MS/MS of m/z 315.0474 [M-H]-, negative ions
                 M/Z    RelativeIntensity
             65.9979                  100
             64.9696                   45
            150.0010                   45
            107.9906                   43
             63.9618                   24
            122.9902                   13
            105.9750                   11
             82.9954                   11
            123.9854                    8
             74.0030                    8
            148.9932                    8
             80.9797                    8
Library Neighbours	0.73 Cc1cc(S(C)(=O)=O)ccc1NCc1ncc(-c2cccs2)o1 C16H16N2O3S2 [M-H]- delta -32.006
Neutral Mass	316.0551
Candidate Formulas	C14H15Cl2FN2O (+0.4 ppm), C12H16N2O4S2 (-1.5 ppm), C14H11F3O5 (-3.7 ppm); 41 CHNOPSFCl formulas within 5 ppm
Formula	C12H16N2O4S2
Groups	sulfonamide; thiophene
Smiles	CCOCCCNS(=O)(=O)c1cc(-c2ccno2)cs1
Instrument	Orbitrap ID-X
Collision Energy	NCE 60
